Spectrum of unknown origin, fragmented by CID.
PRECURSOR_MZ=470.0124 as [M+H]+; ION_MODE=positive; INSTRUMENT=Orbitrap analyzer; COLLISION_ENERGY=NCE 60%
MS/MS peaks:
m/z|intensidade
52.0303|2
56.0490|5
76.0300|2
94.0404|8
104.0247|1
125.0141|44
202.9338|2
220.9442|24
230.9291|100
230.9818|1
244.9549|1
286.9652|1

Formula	C18H17ClIN3O2
Smiles	C(=O)(NN=C(C)CC(=O)NCc1ccc(Cl)cc1)c1cccc(I)c1
